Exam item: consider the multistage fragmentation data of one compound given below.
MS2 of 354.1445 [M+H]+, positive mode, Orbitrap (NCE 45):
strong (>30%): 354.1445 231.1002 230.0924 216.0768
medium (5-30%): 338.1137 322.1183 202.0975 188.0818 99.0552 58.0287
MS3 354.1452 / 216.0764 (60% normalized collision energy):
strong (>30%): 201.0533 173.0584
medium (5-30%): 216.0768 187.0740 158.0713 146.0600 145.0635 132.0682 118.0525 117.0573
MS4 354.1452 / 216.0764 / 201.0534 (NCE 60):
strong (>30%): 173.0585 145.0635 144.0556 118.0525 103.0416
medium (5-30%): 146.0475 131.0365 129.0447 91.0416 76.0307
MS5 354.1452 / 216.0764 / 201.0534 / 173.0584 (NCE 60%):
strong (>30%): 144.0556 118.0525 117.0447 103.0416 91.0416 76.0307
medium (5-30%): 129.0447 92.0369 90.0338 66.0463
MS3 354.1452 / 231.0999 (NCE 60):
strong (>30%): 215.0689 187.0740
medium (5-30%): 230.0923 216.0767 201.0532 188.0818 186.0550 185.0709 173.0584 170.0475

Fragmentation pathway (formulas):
C19H20N3O4+, minus C8H10O2 gives C11H10N3O2+, minus CH3 gives C10H7N3O2+, minus CO gives C9H7N3O+
C19H20N3O4+, minus C7H7O2 gives C12H13N3O2+
- So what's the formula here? C19H19N3O4
- Chemical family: Organoheterocyclic compounds > Diazines > Pyrimidines and pyrimidine derivatives
- Translate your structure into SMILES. COc1cccc(Oc2c(C)nc(N)nc2-c2ccc(OC)cc2O)c1
